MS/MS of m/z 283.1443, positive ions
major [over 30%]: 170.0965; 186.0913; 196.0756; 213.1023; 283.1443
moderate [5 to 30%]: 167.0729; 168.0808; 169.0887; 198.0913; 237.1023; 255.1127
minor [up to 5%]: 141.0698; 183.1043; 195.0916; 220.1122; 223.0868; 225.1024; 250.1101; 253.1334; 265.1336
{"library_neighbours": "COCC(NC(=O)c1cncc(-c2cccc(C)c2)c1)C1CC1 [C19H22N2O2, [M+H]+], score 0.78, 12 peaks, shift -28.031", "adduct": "[M+H]+", "neutral_mass": "282.1368", "formula": "C17H18N2O2", "fragments": "255.1127 C15H15N2O2+, 213.1023 C13H13N2O+, 198.0913 C13H12NO+, 196.0756 C13H10NO+, 170.0965 C12H12N+, 169.0887 C12H11N+, 168.0808 C12H10N+, 167.0729 C12H9N+", "smiles": "Cc1cccc(-c2cncc(C(=O)NC3CCOC3)c2)c1", "instrument": "Orbitrap ID-X", "collision_energy": "NCE 45%"}
